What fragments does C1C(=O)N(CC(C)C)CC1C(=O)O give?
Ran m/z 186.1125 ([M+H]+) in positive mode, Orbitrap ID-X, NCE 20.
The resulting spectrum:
**+++, > 30 %** 130.050 [C5H8NO3+] 186.113 [C9H16NO3+]
**++, 5–30 %** 57.070 [C4H9+] 84.044 [C4H6NO+] 86.096 [C5H12N+] 140.107 [C8H14NO+]
